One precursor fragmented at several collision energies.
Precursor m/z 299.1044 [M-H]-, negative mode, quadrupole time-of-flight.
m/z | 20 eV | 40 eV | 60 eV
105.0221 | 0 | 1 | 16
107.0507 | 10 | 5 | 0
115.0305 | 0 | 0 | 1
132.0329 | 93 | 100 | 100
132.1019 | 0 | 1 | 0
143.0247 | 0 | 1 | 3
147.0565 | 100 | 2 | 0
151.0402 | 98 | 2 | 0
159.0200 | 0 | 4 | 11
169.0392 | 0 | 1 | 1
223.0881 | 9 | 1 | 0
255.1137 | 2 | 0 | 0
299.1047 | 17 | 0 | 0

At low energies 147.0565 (C8H7N2O-) dominates the spectrum; 132.0329 (C7H4N2O-) does so at high energies.
FRAGMENTS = 159.0200 C8H3N2O2-, 151.0402 C8H7O3-, 147.0565 C8H7N2O-, 132.0329 C7H4N2O-, 105.0221 C6H3NO-
FORMULA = C16H16N2O4
SMILES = COc1ccc(C#N)cc1NC(=O)C1CC=CCC1C(=O)O
